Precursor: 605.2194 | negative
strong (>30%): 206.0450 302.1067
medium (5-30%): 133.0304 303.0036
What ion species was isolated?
[2M-H]-
Monoisotopic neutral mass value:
303.1140
Q: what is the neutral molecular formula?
C13H21NO5S
Inferred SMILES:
N1(C(=O)CCS(=O)(=O)C2CCCC2)CCCC1C(=O)O
MS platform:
Bruker timsTOF Pro 2
Collision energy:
20 eV
CCS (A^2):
231.0
